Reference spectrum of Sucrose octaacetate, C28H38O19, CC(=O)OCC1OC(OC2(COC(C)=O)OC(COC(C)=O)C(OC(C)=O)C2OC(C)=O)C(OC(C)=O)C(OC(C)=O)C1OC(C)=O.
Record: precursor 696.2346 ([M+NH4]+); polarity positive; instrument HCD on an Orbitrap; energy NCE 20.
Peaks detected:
[109.028, 80] / [127.039, 10] / [139.039, 3] / [169.049, 98] / [211.060, 100] / [331.103, 7]
